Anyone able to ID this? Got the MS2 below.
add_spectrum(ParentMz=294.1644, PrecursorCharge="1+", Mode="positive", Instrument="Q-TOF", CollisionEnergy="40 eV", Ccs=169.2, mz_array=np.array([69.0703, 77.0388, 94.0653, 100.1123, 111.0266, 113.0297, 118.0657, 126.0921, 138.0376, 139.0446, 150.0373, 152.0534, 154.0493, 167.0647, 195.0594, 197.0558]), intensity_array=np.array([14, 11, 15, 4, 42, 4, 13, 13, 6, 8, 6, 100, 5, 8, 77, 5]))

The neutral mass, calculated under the [M+H]+ assumption, is 294.1644 - 1.0073 = 293.1571 Da.
Got 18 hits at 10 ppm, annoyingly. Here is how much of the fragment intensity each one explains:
C15H23N3OS +3.2 ppm, 97%
C14H25ClFNO2 +4.6 ppm, 35%
C13H25FNO3P +5.2 ppm, 40%
C12H21F2N3O3 +6.9 ppm, 43%
C8H20FN9S +8.5 ppm, 64%
Fragment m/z 126.0921 (C7H12NO+) is derivable from C15H23N3OS only; C8H20FN9S lacks the atoms for it.
Formula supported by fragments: C15H23N3OS, +3.2 ppm, RDBE 6.
With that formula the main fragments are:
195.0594 C9H11N2OS+, loss of C6H13N
167.0647 C8H11N2S+, loss of C7H13NO
152.0534 C8H10NS+, loss of C7H14N2O
139.0446 C7H9NS+, loss of C8H15N2O
138.0376 C7H8NS+, loss of C8H16N2O
126.0921 C7H12NO+, loss of C8H12N2S
111.0266 C6H7S+, loss of C9H17N3O
94.0653 C6H8N+, loss of C9H16N2OS
69.0703 C5H9+, loss of C10H15N3OS
Substructure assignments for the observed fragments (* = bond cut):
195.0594 *C(=O)N1CCCC1c1csc(C)n1
167.0647 *N1CCCC1c1csc(C)n1
152.0534 *CCCC(*)c1csc(C)n1
139.0446 *CCC(*)c1csc(C)n1
Output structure Cc1nc(C2CCCN2C(=O)N(C)C2CCCC2)cs1, formula C15H23N3OS.
Stereo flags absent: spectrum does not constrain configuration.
